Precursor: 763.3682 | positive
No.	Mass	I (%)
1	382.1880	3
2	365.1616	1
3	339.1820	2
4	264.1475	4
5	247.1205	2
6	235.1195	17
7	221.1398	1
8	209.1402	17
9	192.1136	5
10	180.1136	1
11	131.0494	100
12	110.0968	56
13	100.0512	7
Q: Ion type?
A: [2M+H]+
Q: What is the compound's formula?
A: C20H23N5O3
Q: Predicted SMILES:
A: Cn1c(C2C(C3CC3)CCN2C(=O)NCc2cc3ccccc3o2)n[nH]c1=O
Q: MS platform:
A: Bruker timsTOF Pro 2
Q: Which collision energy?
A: 60 eV
Q: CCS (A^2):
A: 256.5
